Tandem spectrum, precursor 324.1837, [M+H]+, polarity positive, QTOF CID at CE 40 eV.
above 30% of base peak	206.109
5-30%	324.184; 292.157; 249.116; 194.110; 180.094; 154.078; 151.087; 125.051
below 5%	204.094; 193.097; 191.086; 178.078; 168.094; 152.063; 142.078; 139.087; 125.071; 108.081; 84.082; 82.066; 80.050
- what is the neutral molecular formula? C15H22FN5O2
- Which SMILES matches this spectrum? CCc1ncnc(N2CCC3C(C2)NC(=O)N3CCOC)c1F
- So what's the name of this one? (3aR,7aS)-5-(6-ethyl-5-fluoropyrimidin-4-yl)-1-(2-methoxyethyl)-octahydro-1H-imidazo[4,5-c]pyridin-2-one
